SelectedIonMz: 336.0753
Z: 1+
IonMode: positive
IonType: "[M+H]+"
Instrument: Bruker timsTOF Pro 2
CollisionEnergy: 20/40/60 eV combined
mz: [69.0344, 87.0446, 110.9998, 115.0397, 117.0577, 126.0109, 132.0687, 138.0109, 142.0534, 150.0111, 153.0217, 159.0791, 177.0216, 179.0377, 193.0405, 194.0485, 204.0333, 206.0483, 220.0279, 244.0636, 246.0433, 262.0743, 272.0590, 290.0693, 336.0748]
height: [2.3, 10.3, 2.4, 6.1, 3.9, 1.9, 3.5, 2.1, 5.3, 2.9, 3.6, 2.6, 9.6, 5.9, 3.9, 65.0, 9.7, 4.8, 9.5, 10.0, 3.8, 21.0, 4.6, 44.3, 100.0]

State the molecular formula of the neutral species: C15H14ClN3O4. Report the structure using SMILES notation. O=C(O)C1CCC(C(=O)Nc2ccn(-c3ccc(Cl)cc3)n2)O1.
